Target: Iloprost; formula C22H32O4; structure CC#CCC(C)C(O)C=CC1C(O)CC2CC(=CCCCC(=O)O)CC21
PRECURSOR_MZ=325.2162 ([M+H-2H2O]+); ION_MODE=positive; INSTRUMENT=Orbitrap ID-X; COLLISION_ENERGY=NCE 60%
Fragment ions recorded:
**Intense (>30%)** 79.054, 91.054, 105.069, 117.069, 119.085, 129.069, 131.085, 155.085
